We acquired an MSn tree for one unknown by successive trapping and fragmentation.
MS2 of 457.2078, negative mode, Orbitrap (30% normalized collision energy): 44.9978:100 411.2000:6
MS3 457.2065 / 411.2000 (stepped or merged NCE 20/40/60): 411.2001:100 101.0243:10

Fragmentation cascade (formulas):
C22H33O10-, minus CH2O2 gives C21H31O8-
How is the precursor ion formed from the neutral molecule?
[M+HCOO]-
Candidate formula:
C21H32O8
Natural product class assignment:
Terpenoids / Sesquiterpenoids
Record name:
sonchuside A
Elucidated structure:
CC1=CCC(OC2OC(CO)C(O)C(O)C2O)C(C)=CC2OC(=O)C(C)C2CC1
Exam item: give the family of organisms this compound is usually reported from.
Asteraceae
